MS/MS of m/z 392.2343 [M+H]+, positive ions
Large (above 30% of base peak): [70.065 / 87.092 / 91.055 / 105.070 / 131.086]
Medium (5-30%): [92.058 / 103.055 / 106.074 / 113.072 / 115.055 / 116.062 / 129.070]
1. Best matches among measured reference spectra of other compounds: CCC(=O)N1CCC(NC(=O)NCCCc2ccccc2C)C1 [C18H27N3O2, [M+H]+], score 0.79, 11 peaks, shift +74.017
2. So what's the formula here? C24H29N3O2
3. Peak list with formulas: 131.086 C10H11+; 105.070 C8H9+; 91.055 C7H7+; 87.092 C4H11N2+; 70.065 C4H8N+
4. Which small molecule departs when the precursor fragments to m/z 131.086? C14H19N3O2
5. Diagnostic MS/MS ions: 91.055 = benzyl/tropylium, 70.065 = pyrrolinium (proline/pyrrolidine immonium)
6. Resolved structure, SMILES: O=C(NC1CCN(C(=O)CCc2ccccc2)C1)NC1CCC1c1ccccc1
7. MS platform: Bruker timsTOF Pro 2
8. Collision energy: 60 eV
9. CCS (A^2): 194.6
